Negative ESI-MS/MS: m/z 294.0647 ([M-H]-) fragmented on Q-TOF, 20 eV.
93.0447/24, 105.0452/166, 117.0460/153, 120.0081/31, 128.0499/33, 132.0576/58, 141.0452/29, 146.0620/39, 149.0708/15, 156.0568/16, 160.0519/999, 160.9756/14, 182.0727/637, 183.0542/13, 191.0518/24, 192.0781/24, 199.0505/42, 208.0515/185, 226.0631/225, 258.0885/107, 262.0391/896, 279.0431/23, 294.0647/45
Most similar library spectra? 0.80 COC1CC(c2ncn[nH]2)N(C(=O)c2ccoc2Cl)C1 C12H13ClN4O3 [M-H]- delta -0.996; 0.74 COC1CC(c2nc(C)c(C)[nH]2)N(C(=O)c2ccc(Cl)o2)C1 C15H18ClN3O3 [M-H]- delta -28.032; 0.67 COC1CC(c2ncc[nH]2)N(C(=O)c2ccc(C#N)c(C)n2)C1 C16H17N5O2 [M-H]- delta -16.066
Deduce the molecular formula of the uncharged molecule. C13H14ClN3O3
So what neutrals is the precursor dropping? CH4O (methanol) to 262.0391
What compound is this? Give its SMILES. COC1CC(c2ncc[nH]2)N(C(=O)c2ccoc2Cl)C1
